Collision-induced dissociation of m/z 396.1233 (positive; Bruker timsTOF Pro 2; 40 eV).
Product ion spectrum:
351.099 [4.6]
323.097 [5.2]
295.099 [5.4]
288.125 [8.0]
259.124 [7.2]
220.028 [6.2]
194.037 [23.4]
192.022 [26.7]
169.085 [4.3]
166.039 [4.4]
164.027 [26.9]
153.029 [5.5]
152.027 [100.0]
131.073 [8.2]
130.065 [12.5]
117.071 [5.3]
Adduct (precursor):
[M+H]+
Predicted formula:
C20H18ClN5O2
Q: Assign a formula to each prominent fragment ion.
220.028 C10H7ClN3O+; 131.073 C9H9N+; 130.065 C9H8N+
Anyone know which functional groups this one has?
amide, benzene ring, aryl chloride
Structural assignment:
Cc1c(C(=O)N2Cc3ccccc3CC2C(N)=O)nnn1-c1ccccc1Cl
Name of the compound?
(3S)-2-[1-(2-chlorophenyl)-5-methyl-1H-1,2,3-triazole-4-carbonyl]-1,2,3,4-tetrahydroisoquinoline-3-carboxamide
